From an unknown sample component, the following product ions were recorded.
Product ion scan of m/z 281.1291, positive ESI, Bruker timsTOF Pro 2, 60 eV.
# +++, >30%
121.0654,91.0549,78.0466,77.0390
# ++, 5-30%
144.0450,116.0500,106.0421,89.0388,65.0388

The [M+H]+ assignment implies a neutral mass of 281.1291 - 1.0073 = 280.1218 Da.
23 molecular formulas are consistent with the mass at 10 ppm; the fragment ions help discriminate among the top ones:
C14H17FN2O3 -1.8 ppm, 100%
C17H16N2O2 +2.3 ppm, 100%
C10H13FN8O +7.8 ppm, 100%
Fragment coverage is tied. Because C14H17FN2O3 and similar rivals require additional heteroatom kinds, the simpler C17H16N2O2 is chosen (+2.3 ppm; RDBE 11).
Interpretation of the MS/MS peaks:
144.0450 C9H6NO+, loss of C8H11NO
121.0654 C8H9O+, loss of C9H8N2O
116.0500 C8H6N+, loss of C9H11NO2
106.0421 C7H6O+, loss of C10H11N2O
91.0549 C7H7+, loss of C10H10N2O2; benzyl/tropylium
89.0388 C7H5+, loss of C10H12N2O2
78.0466 C6H6+, loss of C11H11N2O2
77.0390 C6H5+, loss of C11H12N2O2; phenyl
65.0388 C5H5+, loss of C12H12N2O2
Best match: COc1cccc(CNC(=O)c2c[nH]c3ccccc23)c1 [C17H16N2O2]
